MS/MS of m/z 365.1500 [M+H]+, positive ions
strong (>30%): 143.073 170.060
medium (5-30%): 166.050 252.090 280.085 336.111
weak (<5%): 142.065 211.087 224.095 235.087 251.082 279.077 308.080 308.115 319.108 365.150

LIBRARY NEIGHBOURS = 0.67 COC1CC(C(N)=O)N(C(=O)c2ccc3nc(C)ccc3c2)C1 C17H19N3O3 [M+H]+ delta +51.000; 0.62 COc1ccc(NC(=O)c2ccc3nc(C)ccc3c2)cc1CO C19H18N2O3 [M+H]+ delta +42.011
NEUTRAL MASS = 364.1423
CANDIDATE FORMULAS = C21H20N2O4 (+1.1 ppm), C14H22F6N2S (+5.3 ppm), C11H21ClF4N6O (+7.1 ppm), C19H19F3N2O2 (+7.9 ppm), C9H26ClN6O5P (+10.0 ppm); 99 CHNOPSFCl formulas within 10 ppm
FORMULA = C21H20N2O4
SMILES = CCOc1cc2c(cc1NC(=O)c1ccc3nccc(C)c3c1)OCCO2
INSTRUMENT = Bruker timsTOF Pro 2
COLLISION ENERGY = 40 eV
CCS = 195.2
